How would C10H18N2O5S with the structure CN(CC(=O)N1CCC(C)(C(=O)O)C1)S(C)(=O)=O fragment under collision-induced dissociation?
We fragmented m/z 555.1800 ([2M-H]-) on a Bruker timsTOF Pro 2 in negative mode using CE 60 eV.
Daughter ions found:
63.9632 51
78.9868 805
85.0413 31
87.0574 51
128.0715 999
153.1037 304
155.1191 280
197.0936 718
199.1086 449
233.0964 53
